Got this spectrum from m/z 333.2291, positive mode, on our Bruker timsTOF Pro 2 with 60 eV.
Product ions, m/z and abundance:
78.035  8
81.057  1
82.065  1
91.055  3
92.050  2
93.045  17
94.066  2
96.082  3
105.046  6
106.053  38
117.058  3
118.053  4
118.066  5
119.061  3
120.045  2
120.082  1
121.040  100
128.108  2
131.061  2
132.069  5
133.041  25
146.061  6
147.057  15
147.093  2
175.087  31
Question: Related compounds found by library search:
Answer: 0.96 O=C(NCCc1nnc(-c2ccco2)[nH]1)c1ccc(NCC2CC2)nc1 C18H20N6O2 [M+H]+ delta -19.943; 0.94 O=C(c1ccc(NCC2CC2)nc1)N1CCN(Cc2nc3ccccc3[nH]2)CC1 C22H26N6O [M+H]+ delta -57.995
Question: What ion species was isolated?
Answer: [M+H]+
Question: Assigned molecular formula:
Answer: C18H28N4O2
Question: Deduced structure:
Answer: COC1CC(CN(C)C(=O)c2ccc(NCC3CC3)nc2)N(C)C1
